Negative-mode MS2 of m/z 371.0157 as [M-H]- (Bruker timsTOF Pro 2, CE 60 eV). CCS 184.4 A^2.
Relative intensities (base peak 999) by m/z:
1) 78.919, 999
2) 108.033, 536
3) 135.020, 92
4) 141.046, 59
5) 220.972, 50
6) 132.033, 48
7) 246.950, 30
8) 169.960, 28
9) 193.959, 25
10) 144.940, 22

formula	C16H13BrN4O2
smiles	COc1ncccc1NC(=O)c1cnn(-c2cccc(Br)c2)c1
